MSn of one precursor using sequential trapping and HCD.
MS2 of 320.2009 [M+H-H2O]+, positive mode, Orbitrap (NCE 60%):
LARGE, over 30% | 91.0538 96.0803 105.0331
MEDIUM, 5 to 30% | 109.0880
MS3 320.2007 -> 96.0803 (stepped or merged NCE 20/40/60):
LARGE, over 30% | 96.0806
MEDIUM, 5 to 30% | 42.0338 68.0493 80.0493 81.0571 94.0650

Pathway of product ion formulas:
C22H26NO+ -(C16H16O)-> C6H10N+
Formula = C22H27NO2
Name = lobeline
Smiles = CN1C(CC(=O)c2ccccc2)CCCC1CC(O)c1ccccc1
